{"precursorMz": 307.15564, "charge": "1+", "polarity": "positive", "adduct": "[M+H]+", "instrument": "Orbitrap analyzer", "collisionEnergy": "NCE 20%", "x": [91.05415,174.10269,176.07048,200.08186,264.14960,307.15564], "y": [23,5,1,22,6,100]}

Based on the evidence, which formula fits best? C18H18N4O
Compound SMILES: CCc1c(C(=O)NCc2ccccc2)cnn1-c1ccccn1
